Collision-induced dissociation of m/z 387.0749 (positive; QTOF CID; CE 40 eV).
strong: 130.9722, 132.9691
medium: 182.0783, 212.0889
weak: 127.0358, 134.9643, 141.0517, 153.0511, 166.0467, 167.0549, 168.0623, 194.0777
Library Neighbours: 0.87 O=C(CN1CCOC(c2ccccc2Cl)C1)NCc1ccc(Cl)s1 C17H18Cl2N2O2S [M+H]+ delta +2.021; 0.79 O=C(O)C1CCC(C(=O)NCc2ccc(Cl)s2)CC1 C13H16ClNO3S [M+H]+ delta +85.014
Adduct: [M+H]+
Candidate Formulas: C17H17ClF2N2O2S (+2.3 ppm), C17H20ClO6P (-2.5 ppm), C13H16F2O11 (+4.0 ppm), C23H15ClN2S (+8.2 ppm), C19H12F2N2O5 (-9.9 ppm); 204 CHNOPSFCl formulas within 10 ppm
Formula: C17H17ClF2N2O2S
Fragments: 212.0889 C11H12F2NO+; 182.0783 C10H10F2N+; 168.0623 C9H8F2N+
Smiles: O=C(CN1CCOC(c2ccc(F)cc2F)C1)NCc1ccc(Cl)s1
Name: N-[(5-chlorothiophen-2-yl)methyl]-2-[2-(2,4-difluorophenyl)morpholin-4-yl]acetamide
